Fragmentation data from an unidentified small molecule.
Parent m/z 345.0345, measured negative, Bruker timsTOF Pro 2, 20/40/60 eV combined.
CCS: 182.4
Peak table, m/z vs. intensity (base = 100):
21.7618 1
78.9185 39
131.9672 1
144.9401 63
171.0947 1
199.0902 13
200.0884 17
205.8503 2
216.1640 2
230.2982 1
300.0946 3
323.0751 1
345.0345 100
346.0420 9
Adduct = [M-H]-
Precursor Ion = C15H14BrN4O-
Fragments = 144.9401 C3H2BrN2-; 78.9185 Br-
Diagnostic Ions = 78.9185 = bromide
Formula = C15H15BrN4O
Smiles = Cc1ccc2c(CCNC(=O)c3[nH]ncc3Br)c[nH]c2c1
